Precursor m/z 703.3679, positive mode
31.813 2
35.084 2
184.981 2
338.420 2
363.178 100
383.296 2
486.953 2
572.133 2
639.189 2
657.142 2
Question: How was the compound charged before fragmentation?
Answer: [2M+Na]+
Question: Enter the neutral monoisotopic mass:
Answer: 340.1899
Question: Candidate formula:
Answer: C19H24N4O2
Question: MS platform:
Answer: Bruker timsTOF Pro 2
Question: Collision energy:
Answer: 40 eV
Question: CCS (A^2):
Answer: 282.0
